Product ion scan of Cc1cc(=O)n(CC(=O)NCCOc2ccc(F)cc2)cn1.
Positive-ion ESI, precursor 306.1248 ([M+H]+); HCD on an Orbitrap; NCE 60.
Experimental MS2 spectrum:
151.0499:81[C7H7N2O2+] 150.0420:52[C7H6N2O2+] 141.0655:170 123.0549:235[C6H7N2O+] 111.0549:999[C5H7N2O+] 95.0599:75[C5H7N2+] 85.0518:38[C4H7NO+] 84.0440:735[C4H6NO+] 67.0174:44[C4H3O+] 55.0176:773[C3H3O+] 44.0493:173[C2H6N+] 42.0336:137[C2H4N+]
